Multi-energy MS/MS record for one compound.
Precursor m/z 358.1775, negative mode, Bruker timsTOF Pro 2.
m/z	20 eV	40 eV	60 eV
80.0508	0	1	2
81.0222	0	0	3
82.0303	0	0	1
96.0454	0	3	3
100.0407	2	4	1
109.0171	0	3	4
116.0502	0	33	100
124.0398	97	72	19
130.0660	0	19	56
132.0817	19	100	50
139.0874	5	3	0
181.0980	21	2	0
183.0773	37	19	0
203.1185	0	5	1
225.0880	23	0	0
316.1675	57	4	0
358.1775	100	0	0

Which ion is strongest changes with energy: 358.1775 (C19H24N3O4-) at the low end, 116.0502 (C8H6N-) at the high end.
{"adduct": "[M-H]-", "fragments": "316.1675 C17H22N3O3-; 225.0880 C10H13N2O4-; 183.0773 C8H11N2O3-; 181.0980 C9H13N2O2-; 132.0817 C9H10N-; 130.0660 C9H8N-; 124.0398 C6H6NO2-; 116.0502 C8H6N-", "formula": "C19H25N3O4", "smiles": "CC(=O)N1CC(O)CC1C(=O)NC(C)C(=O)N1c2ccccc2CC1C"}
